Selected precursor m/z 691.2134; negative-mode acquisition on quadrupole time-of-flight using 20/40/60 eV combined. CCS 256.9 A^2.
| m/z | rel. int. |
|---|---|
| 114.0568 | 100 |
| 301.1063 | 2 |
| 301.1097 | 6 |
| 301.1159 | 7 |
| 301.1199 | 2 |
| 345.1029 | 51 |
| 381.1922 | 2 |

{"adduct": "[2M-H]-", "formula": "C16H18N4O3S", "fragments": "345.1029 C16H17N4O3S-; 114.0568 C5H8NO2-", "rdbe": "10", "smiles": "Cc1ccc(Cc2nnc(NC(=O)N3CCC(C(=O)O)C3)s2)cc1"}
